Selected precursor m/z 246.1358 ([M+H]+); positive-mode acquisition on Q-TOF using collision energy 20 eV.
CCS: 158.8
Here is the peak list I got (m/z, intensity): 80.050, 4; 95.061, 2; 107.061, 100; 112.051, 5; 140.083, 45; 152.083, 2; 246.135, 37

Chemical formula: C12H15N5O
Q: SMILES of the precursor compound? CCOc1cc(NCc2cccnc2N)ncn1
